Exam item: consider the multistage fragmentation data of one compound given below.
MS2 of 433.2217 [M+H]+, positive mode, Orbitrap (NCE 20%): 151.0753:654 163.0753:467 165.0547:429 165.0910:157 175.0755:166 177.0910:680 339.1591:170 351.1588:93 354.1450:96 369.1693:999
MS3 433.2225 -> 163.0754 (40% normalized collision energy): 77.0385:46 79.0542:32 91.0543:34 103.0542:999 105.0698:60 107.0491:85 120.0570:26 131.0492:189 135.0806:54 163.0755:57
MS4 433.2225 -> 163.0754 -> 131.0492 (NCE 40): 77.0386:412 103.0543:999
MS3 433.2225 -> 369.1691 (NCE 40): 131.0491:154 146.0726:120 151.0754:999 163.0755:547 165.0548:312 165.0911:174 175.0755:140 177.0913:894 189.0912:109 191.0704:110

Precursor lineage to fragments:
C24H33O7+ -(C14H22O5)-> C10H11O2+ -(CH4O)-> C9H7O+
C24H33O7+ -(C2H8O2)-> C22H25O5+
{"formula": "C24H32O7", "smiles": "COCC(Cc1ccc(OC)c(OC)c1)C(COC)Cc1cc(OC)c2c(c1)OCO2", "name": "Niranthin"}
